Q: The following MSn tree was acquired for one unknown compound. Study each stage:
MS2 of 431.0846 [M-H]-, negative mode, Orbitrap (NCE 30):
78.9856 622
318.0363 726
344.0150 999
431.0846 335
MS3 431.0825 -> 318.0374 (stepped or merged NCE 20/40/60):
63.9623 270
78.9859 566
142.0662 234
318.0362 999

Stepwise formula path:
C21H20ClN2O4S- -(C5H7NO2)-> C16H13ClNO2S-
Neutral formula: C21H21ClN2O4S
Deduced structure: O=C(CS(=O)(=O)c1cn(Cc2ccc(Cl)cc2)c2ccccc12)N1CCOCC1
